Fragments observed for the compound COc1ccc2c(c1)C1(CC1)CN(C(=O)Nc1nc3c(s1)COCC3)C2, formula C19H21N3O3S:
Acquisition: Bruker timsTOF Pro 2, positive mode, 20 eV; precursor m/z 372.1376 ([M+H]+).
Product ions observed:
mass_to_charge: [161.096,173.096,183.023,190.123,372.138]
i: [0.05,0.27,0.32,1.00,0.77]
CCS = 196.4
